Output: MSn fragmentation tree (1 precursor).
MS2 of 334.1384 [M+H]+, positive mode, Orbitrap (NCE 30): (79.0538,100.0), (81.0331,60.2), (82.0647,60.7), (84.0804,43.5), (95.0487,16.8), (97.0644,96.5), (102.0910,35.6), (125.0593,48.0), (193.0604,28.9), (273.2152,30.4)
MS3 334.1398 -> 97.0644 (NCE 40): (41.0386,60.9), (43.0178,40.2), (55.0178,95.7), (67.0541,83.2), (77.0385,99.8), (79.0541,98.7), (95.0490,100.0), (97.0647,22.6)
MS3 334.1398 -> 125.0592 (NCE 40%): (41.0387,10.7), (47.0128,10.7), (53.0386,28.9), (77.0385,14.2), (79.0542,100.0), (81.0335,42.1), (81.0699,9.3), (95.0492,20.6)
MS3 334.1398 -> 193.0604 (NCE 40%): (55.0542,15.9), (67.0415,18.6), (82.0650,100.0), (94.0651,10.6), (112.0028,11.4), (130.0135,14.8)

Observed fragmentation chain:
C16H20N3O5+ -(C10H11N3O4)-> C6H9O+
C16H20N3O5+ -(C9H11N3O3)-> C7H9O2+
C16H20N3O5+ -(C7H11NO2)-> C9H9N2O3+
Q: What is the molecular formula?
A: C16H19N3O5
Q: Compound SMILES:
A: O=C(NC1C2CN(C(=O)c3coc(=O)[nH]3)CC21)C1CC2CCC1O2
